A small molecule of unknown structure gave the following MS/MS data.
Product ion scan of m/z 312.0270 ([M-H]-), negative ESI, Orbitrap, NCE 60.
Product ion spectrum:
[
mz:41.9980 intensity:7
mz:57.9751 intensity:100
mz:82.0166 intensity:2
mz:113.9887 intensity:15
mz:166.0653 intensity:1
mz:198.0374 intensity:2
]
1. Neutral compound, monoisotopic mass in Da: 313.0344
2. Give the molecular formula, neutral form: C15H11N3OS2
3. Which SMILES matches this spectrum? S=c1[nH]nc(CN2c3ccccc3Sc3ccccc32)o1
